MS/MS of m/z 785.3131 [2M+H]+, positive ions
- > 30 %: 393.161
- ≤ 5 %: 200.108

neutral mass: 392.1518
formula: C18H24N4O4S
smiles: n1nn(C2CN(C(=O)CS(=O)(=O)C(C)C)C2)cc1-c1ccc(OCC)cc1
instrument: Bruker timsTOF Pro 2
collision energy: 40 eV
ccs: 266.5
